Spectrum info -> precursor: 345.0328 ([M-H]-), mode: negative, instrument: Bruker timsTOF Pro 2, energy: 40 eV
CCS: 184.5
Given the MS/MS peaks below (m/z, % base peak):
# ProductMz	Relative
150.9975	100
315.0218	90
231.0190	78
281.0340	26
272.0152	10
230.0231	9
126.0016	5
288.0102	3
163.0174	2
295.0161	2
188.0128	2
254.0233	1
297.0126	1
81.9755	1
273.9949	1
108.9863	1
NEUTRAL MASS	346.0399
PRECURSOR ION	C14H9F4N2O2S-
FRAGMENTS	315.0218 C13H7F4N2OS-; 150.9975 C6H3N2OS-; 126.0016 C5H4NOS-
NEUTRAL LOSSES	CH2O (formaldehyde) to 315.0218
FORMULA	C14H10F4N2O2S
RDBE	9
GROUPS	amide, benzene ring, thiazole, trifluoromethyl, aryl fluoride
SMILES	c1(NC(=O)c2ccc(F)c(C(F)(F)F)c2)nc2c(s1)COCC2
